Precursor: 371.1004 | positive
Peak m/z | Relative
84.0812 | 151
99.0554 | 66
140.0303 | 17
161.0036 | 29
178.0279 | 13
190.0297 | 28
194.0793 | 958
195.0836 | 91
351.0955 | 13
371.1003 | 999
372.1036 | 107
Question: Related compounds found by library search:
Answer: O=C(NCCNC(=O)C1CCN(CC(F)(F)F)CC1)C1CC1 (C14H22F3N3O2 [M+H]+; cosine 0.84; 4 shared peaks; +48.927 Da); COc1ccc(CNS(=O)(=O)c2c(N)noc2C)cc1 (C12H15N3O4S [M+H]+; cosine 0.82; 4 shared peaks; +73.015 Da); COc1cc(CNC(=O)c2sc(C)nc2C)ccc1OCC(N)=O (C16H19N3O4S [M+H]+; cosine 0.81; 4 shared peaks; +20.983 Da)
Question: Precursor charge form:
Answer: [M+H]+
Question: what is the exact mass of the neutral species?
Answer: 370.0923
Question: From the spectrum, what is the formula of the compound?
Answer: C12H17F3N4O4S
Question: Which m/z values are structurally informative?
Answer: 84.0812 = tetrahydropyridinium (piperidine type)
Question: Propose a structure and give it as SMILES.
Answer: Cc1onc(N)c1S(=O)(=O)NC1CCN(C(=O)CC(F)(F)F)CC1
Question: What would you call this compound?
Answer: 3-amino-5-methyl-N-[1-(3,3,3-trifluoropropanoyl)piperidin-4-yl]-1,2-oxazole-4-sulfonamide
Question: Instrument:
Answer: Bruker timsTOF Pro 2
Question: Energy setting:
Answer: 20 eV
Question: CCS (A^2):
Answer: 167.8
